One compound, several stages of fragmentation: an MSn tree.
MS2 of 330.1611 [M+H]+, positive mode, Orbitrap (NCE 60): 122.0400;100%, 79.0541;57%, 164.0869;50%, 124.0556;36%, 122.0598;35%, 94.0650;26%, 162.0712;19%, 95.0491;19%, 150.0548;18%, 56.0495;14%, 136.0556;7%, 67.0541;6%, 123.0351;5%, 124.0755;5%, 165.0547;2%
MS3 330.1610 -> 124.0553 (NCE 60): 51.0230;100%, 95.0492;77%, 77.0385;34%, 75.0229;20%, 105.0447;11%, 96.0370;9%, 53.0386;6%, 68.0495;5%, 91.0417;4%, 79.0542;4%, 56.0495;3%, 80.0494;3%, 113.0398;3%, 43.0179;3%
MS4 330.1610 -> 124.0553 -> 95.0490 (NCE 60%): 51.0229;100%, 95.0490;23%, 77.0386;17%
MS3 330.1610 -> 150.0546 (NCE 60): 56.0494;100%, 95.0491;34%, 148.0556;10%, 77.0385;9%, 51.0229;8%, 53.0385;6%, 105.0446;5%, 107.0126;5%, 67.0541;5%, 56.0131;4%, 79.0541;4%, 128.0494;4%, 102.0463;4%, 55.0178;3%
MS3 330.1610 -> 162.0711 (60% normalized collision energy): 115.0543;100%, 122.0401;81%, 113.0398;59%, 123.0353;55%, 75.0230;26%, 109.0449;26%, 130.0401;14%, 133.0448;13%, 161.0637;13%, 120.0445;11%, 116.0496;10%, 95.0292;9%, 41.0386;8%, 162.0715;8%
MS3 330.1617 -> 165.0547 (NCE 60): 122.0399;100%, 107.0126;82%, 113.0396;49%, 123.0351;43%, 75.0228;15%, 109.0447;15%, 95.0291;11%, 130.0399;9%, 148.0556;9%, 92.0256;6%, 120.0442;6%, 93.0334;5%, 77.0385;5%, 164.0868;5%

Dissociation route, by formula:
C18H21FN3O2+ -(C11H14N2O2)-> C7H7FN+
C18H21FN3O2+ -(C10H13FN2)-> C8H8NO2+
C18H21FN3O2+ -(C8H12N2O2)-> C10H9FN+
{"formula": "C18H20FN3O2", "smiles": "O=c1cc(C(=O)NC2CCN(c3ccccc3F)C2)cc(CC)[nH]1"}
